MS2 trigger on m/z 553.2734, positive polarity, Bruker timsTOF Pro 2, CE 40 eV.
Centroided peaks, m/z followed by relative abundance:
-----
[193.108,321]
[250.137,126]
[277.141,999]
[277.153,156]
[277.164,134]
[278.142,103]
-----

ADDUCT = [2M+H]+
FORMULA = C12H16N6O2
SMILES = O=C(NC1CCCC1Oc1cn[nH]c1)c1cnnn1C
